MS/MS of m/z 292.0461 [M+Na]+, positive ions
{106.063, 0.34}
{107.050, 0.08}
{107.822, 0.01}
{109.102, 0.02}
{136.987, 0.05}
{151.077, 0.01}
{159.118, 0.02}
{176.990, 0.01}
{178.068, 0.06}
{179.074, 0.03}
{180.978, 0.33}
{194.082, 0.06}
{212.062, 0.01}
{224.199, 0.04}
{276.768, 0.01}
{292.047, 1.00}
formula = C11H12ClN3O3
fragments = 136.987 C4H3ClN2Na+; 106.063 C5H9NNa+
groups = carboxylic acid; amide; pyrimidine; aryl chloride
smiles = O=C(NC1(C(=O)O)CCCC1)c1ncncc1Cl
instrument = Bruker timsTOF Pro 2
collision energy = 20 eV
ccs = 164.4
